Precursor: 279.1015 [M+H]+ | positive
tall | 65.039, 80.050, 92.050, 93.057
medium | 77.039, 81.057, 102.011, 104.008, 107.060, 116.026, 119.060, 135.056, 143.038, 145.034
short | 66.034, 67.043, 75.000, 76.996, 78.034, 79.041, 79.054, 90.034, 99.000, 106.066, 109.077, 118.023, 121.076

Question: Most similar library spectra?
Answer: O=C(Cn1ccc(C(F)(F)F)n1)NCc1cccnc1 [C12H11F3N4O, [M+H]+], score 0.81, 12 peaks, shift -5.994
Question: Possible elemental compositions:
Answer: C18H14O3 (-0.3 ppm), C16H16F2S (+0.5 ppm), C5H17Cl2FN8 (+1.8 ppm), C13H15ClN4O (+2.8 ppm), C8H15FN6O2S (-6.8 ppm); 34 CHNOPSFCl formulas within 10 ppm
Question: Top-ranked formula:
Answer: C13H15ClN4O
Question: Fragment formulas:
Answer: 143.038 C6H8ClN2+, 107.060 C6H7N2+, 93.057 C6H7N+, 92.050 C6H6N+, 80.050 C5H6N+
Question: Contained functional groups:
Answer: amide; pyridine; pyrazole; aryl chloride
Question: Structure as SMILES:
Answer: c1ccc(CNC(=O)Cn2nc(C)c(Cl)c2C)cn1
Question: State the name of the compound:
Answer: 2-(4-chloro-3,5-dimethyl-1H-pyrazol-1-yl)-N-[(pyridin-3-yl)methyl]acetamide
Question: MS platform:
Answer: Bruker timsTOF Pro 2
Question: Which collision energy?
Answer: 60 eV
Question: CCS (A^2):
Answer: 166.1
